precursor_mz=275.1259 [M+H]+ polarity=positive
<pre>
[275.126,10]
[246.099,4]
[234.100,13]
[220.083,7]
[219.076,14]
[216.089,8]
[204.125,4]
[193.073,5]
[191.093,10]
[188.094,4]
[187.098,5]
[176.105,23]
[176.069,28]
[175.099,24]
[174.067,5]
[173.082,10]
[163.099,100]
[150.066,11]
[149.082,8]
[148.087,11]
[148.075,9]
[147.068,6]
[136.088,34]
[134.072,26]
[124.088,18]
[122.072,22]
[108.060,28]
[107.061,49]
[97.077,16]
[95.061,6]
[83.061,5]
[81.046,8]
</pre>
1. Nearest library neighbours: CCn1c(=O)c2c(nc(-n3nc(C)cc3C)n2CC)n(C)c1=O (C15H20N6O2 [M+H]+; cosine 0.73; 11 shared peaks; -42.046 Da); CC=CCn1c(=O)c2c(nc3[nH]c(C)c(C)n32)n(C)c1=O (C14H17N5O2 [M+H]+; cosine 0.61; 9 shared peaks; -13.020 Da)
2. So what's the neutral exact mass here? 274.1178
3. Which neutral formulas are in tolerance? C7H17F3N6S (-0.5 ppm), C11H18F4O3 (-2.1 ppm), C12H14N6O2 (+2.9 ppm), C10H19N4O3P (-3.1 ppm), C8H20ClFN4O3 (-7.9 ppm); 22 CHNOPSFCl formulas within 10 ppm
4. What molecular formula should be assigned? C12H14N6O2
5. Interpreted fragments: 97.077 C5H9N2+; 95.061 C5H7N2+; 81.046 C4H5N2+
6. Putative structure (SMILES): Cc1cc(C)n(-c2nc3c(c(=O)[nH]c(=O)n3C)n2C)n1
7. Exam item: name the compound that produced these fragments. 8-(3,5-dimethyl-1H-pyrazol-1-yl)-3,7-dimethyl-2,3,6,7-tetrahydro-1H-purine-2,6-dione
8. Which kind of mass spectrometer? Bruker timsTOF Pro 2
9. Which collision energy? 40 eV
10. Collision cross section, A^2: 159.0
